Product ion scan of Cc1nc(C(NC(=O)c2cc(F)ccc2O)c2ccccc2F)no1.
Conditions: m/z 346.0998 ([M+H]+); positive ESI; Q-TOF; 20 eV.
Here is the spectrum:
strong (>30%): 191.062
medium (5-30%): 124.056 139.020 149.052 208.089
weak (<5%): 166.078
CCS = 175.2
